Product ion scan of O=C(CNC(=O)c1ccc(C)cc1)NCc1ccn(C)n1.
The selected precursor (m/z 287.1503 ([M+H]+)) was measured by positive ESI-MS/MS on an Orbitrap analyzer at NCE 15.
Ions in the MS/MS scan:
112.0870  1.00, 95.0604  0.52, 176.0709  0.11, 119.0493  0.09, 269.1402  0.07, 287.1507  0.07
